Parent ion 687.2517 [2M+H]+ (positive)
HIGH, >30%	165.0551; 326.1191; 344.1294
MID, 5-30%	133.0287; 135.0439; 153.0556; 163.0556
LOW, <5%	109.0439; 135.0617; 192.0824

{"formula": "C19H18FNO4", "fragments": "344.1294 C19H19FNO4+, 326.1191 C19H17FNO3+, 192.0824 C11H11FNO+, 165.0551 C9H9O3+, 163.0556 C10H8FO+, 135.0439 C8H7O2+, 133.0287 C8H5O2+", "diagnostic_ions": "135.0439 = methylenedioxybenzyl or methoxybenzoyl", "smiles": "c1(OC)ccc(CNC(=O)C2CC2c2ccc(F)cc2)cc1C(=O)O", "name": "5-({[2-(4-fluorophenyl)cyclopropyl]formamido}methyl)-2-methoxybenzoic acid", "instrument": "Bruker timsTOF Pro 2", "collision_energy": "stepped 20/40/60 eV", "ccs": "246.2"}
